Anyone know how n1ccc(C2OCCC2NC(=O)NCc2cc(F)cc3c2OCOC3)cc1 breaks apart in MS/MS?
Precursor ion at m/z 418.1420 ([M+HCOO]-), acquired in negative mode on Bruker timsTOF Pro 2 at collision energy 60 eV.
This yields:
Ion m/z, rel. int.
78.0342, 41.1
78.0377, 16.7
95.0304, 13.6
125.0404, 96.3
150.0364, 51.1
152.0514, 100.0
153.0361, 49.8
178.0301, 69.7
CCS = 196.9
